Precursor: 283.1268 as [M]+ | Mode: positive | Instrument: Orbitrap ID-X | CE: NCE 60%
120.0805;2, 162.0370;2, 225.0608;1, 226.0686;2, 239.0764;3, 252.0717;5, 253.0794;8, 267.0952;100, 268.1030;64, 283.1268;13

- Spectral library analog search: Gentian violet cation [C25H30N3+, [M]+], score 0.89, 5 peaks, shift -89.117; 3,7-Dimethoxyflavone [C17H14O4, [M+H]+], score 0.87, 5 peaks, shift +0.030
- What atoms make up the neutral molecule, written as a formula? C17H19N2S+
- Peak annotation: 268.1030 C16H16N2S+, 267.0952 C16H15N2S+, 253.0794 C15H13N2S+, 252.0717 C15H12N2S+
- What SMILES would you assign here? Cc1ccc2c(c1)sc(-c1ccc(N(C)C)cc1)[n+]2C
